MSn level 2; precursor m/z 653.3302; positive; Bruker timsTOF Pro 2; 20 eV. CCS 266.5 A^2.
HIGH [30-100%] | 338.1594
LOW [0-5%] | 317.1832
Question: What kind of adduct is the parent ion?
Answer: [2M+Na]+
Question: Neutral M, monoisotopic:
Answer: 315.1695
Question: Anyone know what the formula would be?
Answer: C16H21N5O2
Question: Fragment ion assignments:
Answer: 338.1594 C16H21N5NaO2+
